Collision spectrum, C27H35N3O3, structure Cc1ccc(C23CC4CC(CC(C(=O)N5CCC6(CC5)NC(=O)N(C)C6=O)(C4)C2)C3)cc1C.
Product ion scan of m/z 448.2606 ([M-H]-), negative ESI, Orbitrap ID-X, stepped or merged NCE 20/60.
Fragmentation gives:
mass/charge	41.9980	96.0450	103.0297	108.0449	113.0352	123.0194	125.0351	138.0430	139.0509	281.1911	282.1863	296.2019	308.2020	336.1973	348.2334	391.2397	448.2608
Height	26	9	2	2	7	2	19	38	5	10	16	2	31	14	2	2	100
label	CNO-	C5H6NO-	-	C6H6NO-	C4H5N2O2-	C5H3N2O2-	C5H5N2O2-	C6H6N2O2-	C6H7N2O2-	C20H25O-	C19H24NO-	C20H26NO-	C21H26NO-	-	C24H30NO-	C25H31N2O2-	C27H34N3O3-
